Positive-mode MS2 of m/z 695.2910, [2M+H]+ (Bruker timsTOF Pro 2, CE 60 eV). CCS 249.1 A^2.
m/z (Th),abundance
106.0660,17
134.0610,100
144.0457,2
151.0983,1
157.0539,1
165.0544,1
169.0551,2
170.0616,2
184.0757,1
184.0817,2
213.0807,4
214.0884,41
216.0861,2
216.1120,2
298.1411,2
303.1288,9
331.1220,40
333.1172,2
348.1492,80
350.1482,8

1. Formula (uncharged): C16H21N5O2S
2. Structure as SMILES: CCn1c(SCc2ccc(C(N)=O)cc2)nnc1N1CCOCC1
